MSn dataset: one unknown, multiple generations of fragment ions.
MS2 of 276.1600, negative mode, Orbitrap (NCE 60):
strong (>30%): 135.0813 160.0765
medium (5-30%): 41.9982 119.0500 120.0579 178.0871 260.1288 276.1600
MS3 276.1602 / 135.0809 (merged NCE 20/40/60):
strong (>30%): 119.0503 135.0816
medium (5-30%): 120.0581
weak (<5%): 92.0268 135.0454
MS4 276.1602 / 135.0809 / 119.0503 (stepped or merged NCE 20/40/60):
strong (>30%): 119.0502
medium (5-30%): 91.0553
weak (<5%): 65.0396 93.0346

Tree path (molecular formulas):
C16H22NO3-, minus C7H11NO2 gives C9H11O-, minus CH4 gives C8H7O-
Adduct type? [M-H]-. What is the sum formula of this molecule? C16H23NO3. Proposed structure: N(C(=O)c1ccc(C(C)C)cc1O)C1CCCCC1O.
